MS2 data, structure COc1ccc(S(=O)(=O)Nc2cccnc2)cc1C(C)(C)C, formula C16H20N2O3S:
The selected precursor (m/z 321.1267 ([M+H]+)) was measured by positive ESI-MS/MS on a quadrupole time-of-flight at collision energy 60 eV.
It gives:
209.1080[3],133.0654[4],121.0649[4],105.0698[5],94.0526[100] C5H6N2+,93.0447[22] C5H5N2+,91.0545[3] C7H7+,79.0541[2] C6H7+,77.0387[2] C6H5+,67.0416[60]
